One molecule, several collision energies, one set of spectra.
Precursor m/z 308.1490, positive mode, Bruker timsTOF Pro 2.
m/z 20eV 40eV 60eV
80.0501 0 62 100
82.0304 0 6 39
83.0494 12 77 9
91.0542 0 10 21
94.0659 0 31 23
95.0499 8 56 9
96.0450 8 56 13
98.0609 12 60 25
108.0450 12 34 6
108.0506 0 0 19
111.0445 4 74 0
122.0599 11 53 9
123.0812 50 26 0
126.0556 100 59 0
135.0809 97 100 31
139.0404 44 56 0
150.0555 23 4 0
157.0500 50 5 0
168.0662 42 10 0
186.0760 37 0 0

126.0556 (C6H8NO2+) is most intense at low collision energy but is overtaken by 80.0501 (C5H6N+) at high collision energy.
{"adduct": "[M+H]+", "formula": "C16H21NO5", "smiles": "CC1(C)CN(C(=O)C2=CC(O)C(O)C(O)C2)C1c1ccco1"}
